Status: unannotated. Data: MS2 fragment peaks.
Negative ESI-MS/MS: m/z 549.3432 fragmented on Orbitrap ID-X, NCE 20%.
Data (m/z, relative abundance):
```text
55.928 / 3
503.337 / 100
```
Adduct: [M+HCOO]-
Neutral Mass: 504.3451
Formula: C30H48O6
Rdbe: 7
Groups: carboxylic acid; alcohol
Name: Terminolic acid
Smiles: CC1(C)CCC2(C(=O)O)CCC3(C)C(=CCC4C5(C)CC(O)C(O)C(C)(CO)C5C(O)CC43C)C2C1
Reported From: Centella asiatica, Siphoneugena densiflora, among others
